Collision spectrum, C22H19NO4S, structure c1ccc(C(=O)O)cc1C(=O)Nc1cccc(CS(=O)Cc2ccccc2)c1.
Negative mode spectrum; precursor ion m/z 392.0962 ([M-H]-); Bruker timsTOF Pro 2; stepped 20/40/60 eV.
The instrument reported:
- TALL (over 30%): 206.062 [C14H8NO-] 253.075 [C15H11NO3-] 301.043 [C15H11NO4S-]
- MEDIUM (5 to 30%): 208.077 [C14H10NO-] 284.040 [C15H10NO3S-] 392.099 [C22H18NO4S-]
- SHORT (up to 5%): 123.999 181.089
CCS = 193.7
